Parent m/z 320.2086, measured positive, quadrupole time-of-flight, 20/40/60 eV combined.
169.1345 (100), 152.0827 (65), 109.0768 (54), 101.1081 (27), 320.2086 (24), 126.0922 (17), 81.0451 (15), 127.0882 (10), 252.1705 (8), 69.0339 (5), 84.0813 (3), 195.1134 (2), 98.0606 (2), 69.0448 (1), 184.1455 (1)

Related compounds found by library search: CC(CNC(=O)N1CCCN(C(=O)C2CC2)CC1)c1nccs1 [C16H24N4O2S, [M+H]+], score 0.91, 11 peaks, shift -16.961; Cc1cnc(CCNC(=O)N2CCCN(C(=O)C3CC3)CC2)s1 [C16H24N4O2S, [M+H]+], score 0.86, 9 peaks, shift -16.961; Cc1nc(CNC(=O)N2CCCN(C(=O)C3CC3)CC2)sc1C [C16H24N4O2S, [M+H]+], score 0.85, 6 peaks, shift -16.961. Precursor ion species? [M+H]+. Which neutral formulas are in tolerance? C16H25N5O2 (+1.6 ppm), C14H30N3O3P (-3.6 ppm), C14H24F3N5 (+9.2 ppm); 11 CHNOPSFCl formulas within 10 ppm. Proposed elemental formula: C16H25N5O2. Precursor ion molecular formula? C16H26N5O2+. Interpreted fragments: 169.1345 C9H17N2O+, 152.0827 C7H10N3O+, 126.0922 C7H12NO+, 109.0768 C6H9N2+, 101.1081 C5H13N2+. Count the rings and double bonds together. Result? 7. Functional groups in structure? amide, urea, pyrazole. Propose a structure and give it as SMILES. O=C(NCCCn1cccn1)N1CCCN(C(=O)C2CC2)CC1.
